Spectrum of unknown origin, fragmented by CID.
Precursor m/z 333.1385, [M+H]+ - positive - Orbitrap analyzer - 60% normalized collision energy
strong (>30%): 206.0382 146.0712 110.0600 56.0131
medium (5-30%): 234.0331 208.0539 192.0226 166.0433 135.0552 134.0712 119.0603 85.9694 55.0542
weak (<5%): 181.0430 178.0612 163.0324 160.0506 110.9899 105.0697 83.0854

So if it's [M+H]+, the molecule itself is 333.1385 - 1.0073 = 332.1312 Da.
29 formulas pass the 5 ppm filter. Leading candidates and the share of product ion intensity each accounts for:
C16H20N4O2S +1.6 ppm, 100%
C15H22ClFN2O3 +2.8 ppm, 80%
C13H18F2N4O4 +4.9 ppm, 87%
The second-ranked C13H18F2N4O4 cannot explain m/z 85.9694, whereas C16H20N4O2S assigns it as C2NOS+.
best_formula=C16H20N4O2S ppm_error=+1.6 rdbe=9
Identify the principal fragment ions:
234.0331 C10H8N3O2S+, loss of C6H13N
206.0382 C9H8N3OS+, loss of C7H13NO
110.0600 C6H8NO+, loss of C10H13N3OS
85.9694 C2NOS+, loss of C14H21N3O
56.0131 C2H2NO+, loss of C14H19N3OS
Proposed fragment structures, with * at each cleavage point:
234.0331 *C(=O)CSc1nc(=O)n2cccc(C)c2n1
206.0382 *CSc1nc(=O)n2cccc(C)c2n1
85.9694 *NC(=O)CS*
56.0131 *CC(=O)N*
Record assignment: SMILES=Cc1cccn2c(=O)nc(SCC(=O)NC3CCCCC3)nc12; formula=C16H20N4O2S
